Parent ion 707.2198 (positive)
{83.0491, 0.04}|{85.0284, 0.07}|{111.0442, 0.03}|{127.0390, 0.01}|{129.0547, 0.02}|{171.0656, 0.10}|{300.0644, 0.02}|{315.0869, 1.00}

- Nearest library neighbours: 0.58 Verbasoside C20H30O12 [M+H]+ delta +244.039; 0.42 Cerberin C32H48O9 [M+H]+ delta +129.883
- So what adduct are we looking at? [M+H]+
- Molecular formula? C33H38O17
- Seeing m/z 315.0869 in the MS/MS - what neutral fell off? C16H24O11
- What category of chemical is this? Flavonoid glycosides
- Substructures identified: ester, phenol, alcohol, methoxy, glycoside, benzene ring
- Proposed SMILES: COc1ccc(-c2cc(=O)c3c(O)c(OC)c(OC4OC(COC5OC(C)C(O)C(OC(C)=O)C5OC(C)=O)C(O)C(O)C4O)cc3o2)cc1
- Substance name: Isolinariinn C
- MS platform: Orbitrap ID-X
- Collision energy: 30% (normalized)
